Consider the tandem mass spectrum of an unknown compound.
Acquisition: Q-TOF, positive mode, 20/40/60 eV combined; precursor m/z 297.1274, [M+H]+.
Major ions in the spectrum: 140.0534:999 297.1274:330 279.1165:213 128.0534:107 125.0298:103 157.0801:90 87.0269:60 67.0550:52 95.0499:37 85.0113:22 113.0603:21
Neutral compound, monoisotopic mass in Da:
296.1195
What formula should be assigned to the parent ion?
C14H21N2O3S+
Fragment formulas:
279.1165 C14H19N2O2S+; 157.0801 C7H13N2S+; 140.0534 C7H10NS+; 128.0534 C6H10NS+; 125.0298 C6H7NS+; 95.0499 C6H7O+; 67.0550 C5H7+
The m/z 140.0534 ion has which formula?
C7H10NS+
Can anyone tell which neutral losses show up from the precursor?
H2O (water) to 279.1165
Which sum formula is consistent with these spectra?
C14H20N2O3S
What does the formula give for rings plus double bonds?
6
functional_groups:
carboxylic acid; amide; thiazole
Compound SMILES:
CCc1cnc(CCNC(=O)C2CCC(C(=O)O)C2)s1
